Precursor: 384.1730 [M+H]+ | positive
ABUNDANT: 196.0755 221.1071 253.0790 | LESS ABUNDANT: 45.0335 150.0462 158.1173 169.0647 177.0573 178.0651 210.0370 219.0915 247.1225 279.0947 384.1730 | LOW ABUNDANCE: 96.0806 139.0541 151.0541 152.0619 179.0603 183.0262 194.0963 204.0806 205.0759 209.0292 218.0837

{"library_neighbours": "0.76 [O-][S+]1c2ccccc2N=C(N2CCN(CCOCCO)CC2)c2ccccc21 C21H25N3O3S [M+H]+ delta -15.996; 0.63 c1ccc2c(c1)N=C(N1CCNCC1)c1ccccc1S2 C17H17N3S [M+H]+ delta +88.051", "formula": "C21H25N3O2S", "name": "quetiapine", "smiles": "OCCOCCN1CCN(C2=Nc3ccccc3Sc3ccccc32)CC1", "instrument": "Orbitrap ID-X, MSn scans merged into one pseudo-MS2", "collision_energy": "stepped or merged NCE 20/30/40/60"}
